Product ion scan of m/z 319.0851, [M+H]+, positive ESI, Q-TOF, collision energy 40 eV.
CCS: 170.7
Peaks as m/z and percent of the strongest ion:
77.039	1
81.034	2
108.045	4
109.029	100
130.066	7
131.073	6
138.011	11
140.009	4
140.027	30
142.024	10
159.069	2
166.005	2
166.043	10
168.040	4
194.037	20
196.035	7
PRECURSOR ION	C16H16ClN2O3+
FORMULA	C16H15ClN2O3
SMILES	c1(C(=O)NC2CCN(c3ccccc3Cl)C2=O)occc1C
